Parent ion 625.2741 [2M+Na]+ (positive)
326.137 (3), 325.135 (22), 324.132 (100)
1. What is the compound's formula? C16H19N3O3
2. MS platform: Bruker timsTOF Pro 2
3. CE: 20 eV
4. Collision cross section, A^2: 244.2
